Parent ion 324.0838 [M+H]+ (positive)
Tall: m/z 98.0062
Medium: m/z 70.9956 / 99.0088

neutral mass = 323.0762
formula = C14H17N3O2S2
smiles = CCOC(=O)c1csc(C2CCCN2Cc2cncs2)n1
name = ethyl 2-{1-[(1,3-thiazol-5-yl)methyl]pyrrolidin-2-yl}-1,3-thiazole-4-carboxylate
instrument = Bruker timsTOF Pro 2
collision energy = 60 eV
ccs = 174.5
